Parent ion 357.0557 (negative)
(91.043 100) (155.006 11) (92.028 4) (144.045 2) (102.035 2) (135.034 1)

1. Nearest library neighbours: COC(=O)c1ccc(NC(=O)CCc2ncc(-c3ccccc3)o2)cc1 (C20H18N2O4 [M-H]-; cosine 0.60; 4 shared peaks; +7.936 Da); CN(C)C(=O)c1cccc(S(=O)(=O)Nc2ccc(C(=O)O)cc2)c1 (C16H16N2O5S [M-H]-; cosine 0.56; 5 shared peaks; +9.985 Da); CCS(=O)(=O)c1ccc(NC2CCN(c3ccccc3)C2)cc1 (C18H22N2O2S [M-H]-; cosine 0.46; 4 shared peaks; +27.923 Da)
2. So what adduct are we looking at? [M-H]-
3. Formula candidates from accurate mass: C14H15FN2O6S (-1.4 ppm), C17H14N2O5S (+1.8 ppm), C12H9F3N6O4 (-2.1 ppm), C19H12F2O5 (-6.4 ppm), C17H11FN2O6 (+8.0 ppm); 146 CHNOPSFCl formulas within 10 ppm
4. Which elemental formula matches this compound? C17H14N2O5S
5. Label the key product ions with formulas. 155.006 C6H5NO2S-; 92.028 C6H4O-
6. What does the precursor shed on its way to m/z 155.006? C11H8NO3
7. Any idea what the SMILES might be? NS(=O)(=O)c1ccc(C(=O)OCc2ncc(-c3ccccc3)o2)cc1
8. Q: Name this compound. (5-phenyl-1,3-oxazol-2-yl)methyl 4-sulfamoylbenzoate
9. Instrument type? Bruker timsTOF Pro 2
10. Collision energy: 60 eV
11. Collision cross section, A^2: 189.9
